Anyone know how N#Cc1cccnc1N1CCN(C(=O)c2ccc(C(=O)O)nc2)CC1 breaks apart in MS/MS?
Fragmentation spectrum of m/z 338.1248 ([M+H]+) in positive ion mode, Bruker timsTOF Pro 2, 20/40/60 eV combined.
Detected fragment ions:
146.072 68 C8H8N3+
169.006 47
172.087 37 C10H10N3+
173.083 65 C9H9N4+
215.093 100 C11H11N4O+
292.120 83 C16H14N5O+
320.115 56 C17H14N5O2+
338.125 98 C17H16N5O3+
